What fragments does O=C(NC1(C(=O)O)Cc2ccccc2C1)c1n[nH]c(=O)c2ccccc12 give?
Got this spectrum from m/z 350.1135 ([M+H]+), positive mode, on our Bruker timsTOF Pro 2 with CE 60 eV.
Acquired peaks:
90.0344 100
117.0454 83 C7H5N2+
145.0399 68 C8H5N2O+
115.0553 25 C9H7+
117.0583 18 C8H7N+
152.0684 18
174.1052 16
110.0218 14
133.0763 13
118.0667 13 C8H8N+
106.0673 12
157.0744 11
115.0510 10
130.0627 10
110.0186 10
142.0520 9
83.0105 9
130.0515 9 C5H8NO3+
130.0661 8 C9H8N+
131.0711 7
CCS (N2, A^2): 181.3
